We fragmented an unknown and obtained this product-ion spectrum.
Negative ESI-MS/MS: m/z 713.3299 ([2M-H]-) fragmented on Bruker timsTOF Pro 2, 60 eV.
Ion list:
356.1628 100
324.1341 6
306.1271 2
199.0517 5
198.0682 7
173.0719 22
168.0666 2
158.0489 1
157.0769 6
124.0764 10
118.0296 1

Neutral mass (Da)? 357.1689. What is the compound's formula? C19H23N3O4. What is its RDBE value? 10. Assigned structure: Cn1cc(C(=O)NC2CCC(C(=O)O)CC2)c(-c2ccccc2OC)n1. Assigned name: 4-[3-(2-methoxyphenyl)-1-methyl-1H-pyrazole-4-amido]cyclohexane-1-carboxylic acid.
